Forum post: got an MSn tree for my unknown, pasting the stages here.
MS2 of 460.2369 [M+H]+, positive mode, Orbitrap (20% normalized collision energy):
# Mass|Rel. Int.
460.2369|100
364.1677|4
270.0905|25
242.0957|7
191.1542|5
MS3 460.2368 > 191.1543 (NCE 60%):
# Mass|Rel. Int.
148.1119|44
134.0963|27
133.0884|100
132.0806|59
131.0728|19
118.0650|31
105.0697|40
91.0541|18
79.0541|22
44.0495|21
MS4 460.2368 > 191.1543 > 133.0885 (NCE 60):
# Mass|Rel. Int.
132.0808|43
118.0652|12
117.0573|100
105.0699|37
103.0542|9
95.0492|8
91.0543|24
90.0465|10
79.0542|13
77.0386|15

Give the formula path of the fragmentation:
C23H34N5O3S+ -(C11H15N3O3S)-> C12H19N2+ -(C3H8N)-> C9H11N+
Question: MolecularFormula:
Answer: C23H33N5O3S
Question: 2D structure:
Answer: n1cn(CC)cc1S(=O)(=O)N1CCC(C(=O)N2CCN(c3cc(C)ccc3C)CC2)CC1
Question: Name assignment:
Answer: 1-(2,5-DIMETHYLPHENYL)-4-{1-[(1-ETHYL-1H-IMIDAZOL-4-YL)SULFONYL]PIPERIDINE-4-CARBONYL}PIPERAZINE
